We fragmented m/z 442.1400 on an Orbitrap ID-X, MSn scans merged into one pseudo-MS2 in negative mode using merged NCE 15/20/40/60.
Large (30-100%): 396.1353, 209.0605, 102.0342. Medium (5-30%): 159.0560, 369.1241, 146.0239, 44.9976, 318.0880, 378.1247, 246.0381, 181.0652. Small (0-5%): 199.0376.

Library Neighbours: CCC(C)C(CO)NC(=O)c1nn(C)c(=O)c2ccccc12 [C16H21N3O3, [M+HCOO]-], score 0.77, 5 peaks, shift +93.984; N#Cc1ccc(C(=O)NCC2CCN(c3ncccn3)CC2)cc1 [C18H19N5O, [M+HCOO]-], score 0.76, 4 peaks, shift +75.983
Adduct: [M+HCOO]-
Formula: C24H19N3O3
Fragments: 396.1353 C24H18N3O3-, 209.0605 C14H9O2-, 102.0342 C7H4N-
Smiles: Cn1nc(CNC(=O)c2ccccc2C(=O)c2ccccc2)c2ccccc2c1=O
